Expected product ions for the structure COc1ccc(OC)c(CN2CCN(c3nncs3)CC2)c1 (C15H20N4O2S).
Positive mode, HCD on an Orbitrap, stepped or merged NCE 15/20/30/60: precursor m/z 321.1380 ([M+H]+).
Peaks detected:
s (above 30% of base peak): m/z 121.064 [C8H9O+]	151.075 [C9H11O2+]	321.138 [C15H21N4O2S+]
m (5-30%): m/z 91.054 [C7H7+]	95.049 [C6H7O+]	123.080 [C8H11O+]	139.075 [C8H11O2+]
w (below 5%): m/z 105.044	108.057
